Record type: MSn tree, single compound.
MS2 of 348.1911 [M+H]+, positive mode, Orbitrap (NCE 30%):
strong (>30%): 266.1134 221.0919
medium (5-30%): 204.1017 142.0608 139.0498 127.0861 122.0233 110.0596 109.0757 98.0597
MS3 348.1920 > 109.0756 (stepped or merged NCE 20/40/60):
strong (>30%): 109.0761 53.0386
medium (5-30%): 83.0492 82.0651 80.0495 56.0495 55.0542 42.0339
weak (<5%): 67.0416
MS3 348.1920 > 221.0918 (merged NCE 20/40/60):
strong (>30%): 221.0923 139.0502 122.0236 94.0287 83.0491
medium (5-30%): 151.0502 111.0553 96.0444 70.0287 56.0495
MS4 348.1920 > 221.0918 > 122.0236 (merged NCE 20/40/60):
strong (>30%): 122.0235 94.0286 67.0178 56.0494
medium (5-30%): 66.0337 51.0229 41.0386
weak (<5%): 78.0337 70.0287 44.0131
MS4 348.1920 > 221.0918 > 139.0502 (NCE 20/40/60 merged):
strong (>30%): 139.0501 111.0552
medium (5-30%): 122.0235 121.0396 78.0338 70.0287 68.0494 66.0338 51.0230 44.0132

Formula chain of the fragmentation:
C18H26N3O4+ -(C12H17NO4)-> C6H9N2+
C18H26N3O4+ -(C7H13NO)-> C11H13N2O3+ -(C5H9NO)-> C6H4NO2+
C18H26N3O4+ -(C7H13NO)-> C11H13N2O3+ -(C5H6O)-> C6H7N2O2+
Formula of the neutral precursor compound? C18H25N3O4
Any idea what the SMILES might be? NC(=O)C1(O)CCN(C(=O)c2ccnc(OC3CCCCC3)c2)CC1
